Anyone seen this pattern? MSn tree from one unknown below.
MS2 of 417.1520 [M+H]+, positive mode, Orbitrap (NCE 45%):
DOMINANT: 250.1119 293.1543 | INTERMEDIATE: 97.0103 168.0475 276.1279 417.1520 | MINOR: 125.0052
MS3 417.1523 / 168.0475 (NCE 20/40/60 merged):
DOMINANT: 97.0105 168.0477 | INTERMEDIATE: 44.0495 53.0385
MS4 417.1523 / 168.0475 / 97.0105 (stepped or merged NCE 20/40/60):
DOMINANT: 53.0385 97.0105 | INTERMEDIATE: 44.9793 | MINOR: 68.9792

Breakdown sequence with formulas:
C19H25N6OS2+, minus C11H15N5S gives C8H10NOS+, minus C3H5NO gives C5H5S+
{"formula": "C19H24N6OS2", "smiles": "O=C(Cc1cccs1)NCCn1ncc2c(N3CCCCC3)nc(SC)nc21"}
